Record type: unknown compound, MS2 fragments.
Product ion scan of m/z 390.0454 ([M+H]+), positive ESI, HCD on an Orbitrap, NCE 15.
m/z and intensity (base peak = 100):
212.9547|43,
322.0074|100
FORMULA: C17H16BrN3O3
SMILES: COc1ccc(Br)c(C(=O)NCC(c2ccco2)n2cccn2)c1
